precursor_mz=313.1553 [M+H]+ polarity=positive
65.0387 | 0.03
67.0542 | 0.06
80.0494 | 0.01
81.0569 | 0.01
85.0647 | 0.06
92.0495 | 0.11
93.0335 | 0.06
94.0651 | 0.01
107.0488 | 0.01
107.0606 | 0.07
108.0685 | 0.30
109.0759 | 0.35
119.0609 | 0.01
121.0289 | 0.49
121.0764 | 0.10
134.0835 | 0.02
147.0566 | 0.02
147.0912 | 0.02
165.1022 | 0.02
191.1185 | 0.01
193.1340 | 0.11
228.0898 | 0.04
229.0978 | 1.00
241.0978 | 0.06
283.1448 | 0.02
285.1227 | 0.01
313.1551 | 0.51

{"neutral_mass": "312.1474", "formula": "C18H20N2O3", "rdbe": "10", "smiles": "O=C(Nc1ccc(NC2CCOCC2)cc1)c1ccccc1O", "instrument": "Bruker timsTOF Pro 2", "collision_energy": "stepped 20/40/60 eV", "ccs": "183.3"}
